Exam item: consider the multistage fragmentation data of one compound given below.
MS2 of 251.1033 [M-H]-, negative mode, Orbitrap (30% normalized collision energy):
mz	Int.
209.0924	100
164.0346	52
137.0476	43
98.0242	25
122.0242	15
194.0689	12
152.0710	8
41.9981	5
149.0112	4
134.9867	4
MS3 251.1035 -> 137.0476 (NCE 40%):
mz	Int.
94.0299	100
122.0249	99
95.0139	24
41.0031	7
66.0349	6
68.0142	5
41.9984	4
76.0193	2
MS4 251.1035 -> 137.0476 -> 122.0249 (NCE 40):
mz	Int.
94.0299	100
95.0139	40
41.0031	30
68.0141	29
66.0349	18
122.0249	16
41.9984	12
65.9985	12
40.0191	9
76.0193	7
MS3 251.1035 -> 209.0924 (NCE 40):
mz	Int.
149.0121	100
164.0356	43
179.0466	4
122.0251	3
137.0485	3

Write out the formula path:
C12H15N2O4- -(C5H8NO2)-> C7H7NO2- -(CH3)-> C6H4NO2-
C12H15N2O4- -(C2H2O)-> C10H13N2O3-
{"formula": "C12H16N2O4", "smiles": "COc1ccc(OC)c(NC(=O)CNC(C)=O)c1"}
